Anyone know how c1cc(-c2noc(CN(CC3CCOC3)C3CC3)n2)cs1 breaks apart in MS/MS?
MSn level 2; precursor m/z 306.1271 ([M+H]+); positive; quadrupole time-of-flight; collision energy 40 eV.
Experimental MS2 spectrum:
82.0652 = 3 C5H8N+
83.0492 = 2 C5H7O+
84.0809 = 100 C5H10N+
110.0968 = 4 C7H12N+
137.0173 = 12 C6H5N2S+
154.1230 = 6 C9H16NO+
CCS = 170.8
